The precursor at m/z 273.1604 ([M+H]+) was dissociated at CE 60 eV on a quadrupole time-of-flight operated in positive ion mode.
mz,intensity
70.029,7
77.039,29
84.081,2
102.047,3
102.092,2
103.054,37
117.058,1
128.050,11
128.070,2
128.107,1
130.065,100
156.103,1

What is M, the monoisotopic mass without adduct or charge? 272.1525
Precursor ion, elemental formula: C16H21N2O2+
Major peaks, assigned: 130.065 C9H8N+; 128.050 C9H6N+; 77.039 C6H5+; 70.029 C3H4NO+
Annotate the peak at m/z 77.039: C6H5+
Product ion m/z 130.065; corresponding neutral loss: C7H13NO2
List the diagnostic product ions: 77.039 = phenyl
Which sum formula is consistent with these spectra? C16H20N2O2
Total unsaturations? 8
Contained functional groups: amide, benzene ring, indole, morpholine
Can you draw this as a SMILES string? CC1CN(C(=O)CCn2ccc3ccccc32)CCO1
State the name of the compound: 3-(1H-indol-1-yl)-1-(2-methylmorpholin-4-yl)propan-1-one
